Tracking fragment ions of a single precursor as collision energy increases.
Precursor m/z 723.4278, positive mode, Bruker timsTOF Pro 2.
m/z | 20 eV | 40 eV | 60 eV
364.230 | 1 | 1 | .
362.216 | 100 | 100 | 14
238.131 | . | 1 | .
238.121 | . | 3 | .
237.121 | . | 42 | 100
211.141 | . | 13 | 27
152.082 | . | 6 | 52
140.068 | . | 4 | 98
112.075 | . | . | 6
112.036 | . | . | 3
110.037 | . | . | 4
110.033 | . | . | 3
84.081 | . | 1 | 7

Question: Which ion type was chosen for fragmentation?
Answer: [2M+H]+
Question: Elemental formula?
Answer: C16H26F3N5O
Question: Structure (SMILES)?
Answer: CCCn1cc(NC(=O)N2CCC(CN(CC)CC(F)(F)F)C2)cn1
